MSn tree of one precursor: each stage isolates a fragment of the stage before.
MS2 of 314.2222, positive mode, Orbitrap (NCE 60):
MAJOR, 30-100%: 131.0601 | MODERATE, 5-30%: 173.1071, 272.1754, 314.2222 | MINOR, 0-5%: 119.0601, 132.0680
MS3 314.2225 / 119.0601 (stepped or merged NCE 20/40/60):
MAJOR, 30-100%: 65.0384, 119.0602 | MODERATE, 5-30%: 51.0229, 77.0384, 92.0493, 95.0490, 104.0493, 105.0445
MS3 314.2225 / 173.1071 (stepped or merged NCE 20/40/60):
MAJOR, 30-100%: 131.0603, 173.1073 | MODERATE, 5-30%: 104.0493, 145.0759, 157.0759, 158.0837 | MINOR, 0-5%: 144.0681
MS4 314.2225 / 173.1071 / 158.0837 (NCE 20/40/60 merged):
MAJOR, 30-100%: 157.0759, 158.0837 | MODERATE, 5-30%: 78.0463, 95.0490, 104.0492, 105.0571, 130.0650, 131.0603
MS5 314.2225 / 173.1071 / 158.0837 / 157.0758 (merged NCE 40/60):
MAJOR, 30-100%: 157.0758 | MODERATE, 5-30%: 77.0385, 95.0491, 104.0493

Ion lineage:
C19H28N3O+, minus C12H21NO gives C7H7N2+
C19H28N3O+, minus C8H15NO gives C11H13N2+, minus CH3 gives C10H10N2+, minus H gives C10H9N2+
Question: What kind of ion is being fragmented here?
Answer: [M+H]+
Question: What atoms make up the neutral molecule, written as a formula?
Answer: C19H27N3O
Question: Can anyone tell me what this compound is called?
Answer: 3-CYCLOPENTYL-N-[(1-PROPYL-1H-1,3-BENZODIAZOL-5-YL)METHYL]PROPANAMIDE
Question: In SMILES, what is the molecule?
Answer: CCCn1cnc2cc(CNC(=O)CCC3CCCC3)ccc21
